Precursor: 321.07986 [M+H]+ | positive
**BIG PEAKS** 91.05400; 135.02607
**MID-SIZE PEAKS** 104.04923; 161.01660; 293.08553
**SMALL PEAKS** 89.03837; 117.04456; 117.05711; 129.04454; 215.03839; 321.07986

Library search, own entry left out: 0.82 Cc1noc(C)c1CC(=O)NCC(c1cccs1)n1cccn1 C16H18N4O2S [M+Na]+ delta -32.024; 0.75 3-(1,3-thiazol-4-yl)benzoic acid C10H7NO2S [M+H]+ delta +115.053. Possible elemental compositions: C8H18ClFN4O4S (+1.4 ppm), C14H10F2N4O3 (+1.5 ppm), C17H12N4OS (-1.9 ppm), C11H15Cl2FN6 (+2.0 ppm), C18H13N2O2P (+3.5 ppm); 37 CHNOPSFCl formulas within 5 ppm. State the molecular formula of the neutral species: C17H12N4OS. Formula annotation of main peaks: 293.08553 C16H13N4S+, 215.03839 C10H7N4S+, 91.05400 C7H7+. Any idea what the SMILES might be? O=c1c(-c2ccccc2)nnc2sc(Cc3ccccc3)nn12. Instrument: Orbitrap ID-X. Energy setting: NCE 45.
